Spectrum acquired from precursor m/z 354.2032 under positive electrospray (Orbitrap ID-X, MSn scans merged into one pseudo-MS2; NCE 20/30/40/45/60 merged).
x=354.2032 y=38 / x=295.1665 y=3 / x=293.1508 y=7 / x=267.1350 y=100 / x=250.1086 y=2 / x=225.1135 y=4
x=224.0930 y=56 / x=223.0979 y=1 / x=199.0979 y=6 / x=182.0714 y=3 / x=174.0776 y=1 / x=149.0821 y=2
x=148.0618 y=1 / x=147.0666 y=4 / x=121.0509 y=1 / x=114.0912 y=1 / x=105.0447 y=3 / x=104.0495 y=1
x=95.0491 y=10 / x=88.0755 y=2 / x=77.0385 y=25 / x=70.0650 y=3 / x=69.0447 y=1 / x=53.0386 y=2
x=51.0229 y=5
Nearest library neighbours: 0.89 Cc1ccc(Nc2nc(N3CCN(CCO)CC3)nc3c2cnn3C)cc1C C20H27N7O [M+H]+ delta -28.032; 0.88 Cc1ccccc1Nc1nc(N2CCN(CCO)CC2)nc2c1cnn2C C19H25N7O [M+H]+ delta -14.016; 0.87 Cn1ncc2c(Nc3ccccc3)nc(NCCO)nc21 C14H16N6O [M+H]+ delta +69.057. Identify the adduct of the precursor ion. [M+H]+. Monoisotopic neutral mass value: 353.1964. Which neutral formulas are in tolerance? C18H23N7O (-1.4 ppm), C16H32ClNO5 (-2.8 ppm), C12H28ClN7O3 (+4.8 ppm); 18 CHNOPSFCl formulas within 5 ppm. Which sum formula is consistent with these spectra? C18H23N7O. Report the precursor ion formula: C18H24N7O+. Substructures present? alcohol, tertiary amine, aniline nitrogen, benzene ring, piperazine, pyrazole, pyrimidine. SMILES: Cn1ncc2c(Nc3ccccc3)nc(N3CCN(CCO)CC3)nc21.
